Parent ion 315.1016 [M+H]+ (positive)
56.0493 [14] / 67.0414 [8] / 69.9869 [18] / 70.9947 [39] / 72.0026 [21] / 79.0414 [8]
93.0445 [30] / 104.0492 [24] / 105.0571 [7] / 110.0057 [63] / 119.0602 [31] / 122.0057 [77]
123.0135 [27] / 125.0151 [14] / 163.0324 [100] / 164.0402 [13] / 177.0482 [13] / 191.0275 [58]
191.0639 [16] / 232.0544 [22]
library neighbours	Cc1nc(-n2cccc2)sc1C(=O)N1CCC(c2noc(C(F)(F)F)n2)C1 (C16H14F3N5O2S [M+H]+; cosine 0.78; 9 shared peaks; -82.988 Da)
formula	C14H14N6OS
fragments	191.0275 C9H7N2OS+; 163.0324 C8H7N2S+; 110.0057 C5H4NS+
smiles	Cc1nc(-n2cccc2)sc1C(=O)N1CC(n2ccnn2)C1
instrument	Orbitrap ID-X
collision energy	NCE 60
